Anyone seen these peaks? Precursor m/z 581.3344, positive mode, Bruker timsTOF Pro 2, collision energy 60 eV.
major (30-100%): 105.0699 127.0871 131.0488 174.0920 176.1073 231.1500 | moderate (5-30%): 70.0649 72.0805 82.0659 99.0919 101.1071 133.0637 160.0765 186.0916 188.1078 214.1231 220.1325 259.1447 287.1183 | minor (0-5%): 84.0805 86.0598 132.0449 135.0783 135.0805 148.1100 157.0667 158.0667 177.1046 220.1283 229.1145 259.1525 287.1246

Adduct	[2M+H]+
Formula	C16H22N2O3
Fragments	231.1500 C14H19N2O+, 188.1078 C12H14NO+, 176.1073 C11H14NO+, 174.0920 C11H12NO+, 160.0765 C10H10NO+, 131.0488 C9H7O+, 127.0871 C6H11N2O+, 105.0699 C8H9+
Smiles	COCc1cccc(CC(=O)N2CCCNC(=O)C2C)c1
Name	4-{2-[3-(methoxymethyl)phenyl]acetyl}-3-methyl-1,4-diazepan-2-one
